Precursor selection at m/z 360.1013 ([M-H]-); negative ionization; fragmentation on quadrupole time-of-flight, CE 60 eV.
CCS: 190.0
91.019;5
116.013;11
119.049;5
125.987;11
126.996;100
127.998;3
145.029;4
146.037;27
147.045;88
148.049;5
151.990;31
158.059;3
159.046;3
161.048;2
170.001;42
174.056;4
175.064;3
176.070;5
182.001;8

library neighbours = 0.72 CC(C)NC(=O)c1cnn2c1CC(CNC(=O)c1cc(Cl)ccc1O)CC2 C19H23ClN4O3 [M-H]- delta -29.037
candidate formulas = C19H20ClNO4 (+1.4 ppm), C11H24ClN3O6S (+3.2 ppm), C17H17ClFN5O (-5.5 ppm), C10H21F2N5O3S2 (+8.8 ppm), C11H21F2N3O6S (-9.2 ppm); 96 CHNOPSFCl formulas within 10 ppm
formula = C19H20ClNO4
smiles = COc1cc2c(cc1OC)CCN(C(=O)c1cc(Cl)ccc1O)CC2
name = 4-chloro-2-(7,8-dimethoxy-2,3,4,5-tetrahydro-1H-3-benzazepine-3-carbonyl)phenol
